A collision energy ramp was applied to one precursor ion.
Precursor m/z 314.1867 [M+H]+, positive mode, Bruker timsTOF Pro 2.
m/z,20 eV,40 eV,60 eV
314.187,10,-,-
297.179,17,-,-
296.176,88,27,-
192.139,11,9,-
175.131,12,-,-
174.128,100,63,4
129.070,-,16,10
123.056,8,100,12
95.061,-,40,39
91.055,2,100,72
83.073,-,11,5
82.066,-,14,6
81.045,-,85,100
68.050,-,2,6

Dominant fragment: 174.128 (C12H16N+) at low energy, 81.045 (C4H5N2+) at high energy.
Fragment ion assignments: 296.176 C18H22N3O+; 192.139 C12H18NO+; 174.128 C12H16N+; 129.070 C10H9+; 123.056 C6H7N2O+; 95.061 C5H7N2+; 91.055 C7H7+; 83.073 C5H9N+. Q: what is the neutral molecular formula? C18H23N3O2. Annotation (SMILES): O=C(CCc1c[nH]cn1)N1CCCC1(CO)Cc1ccccc1.
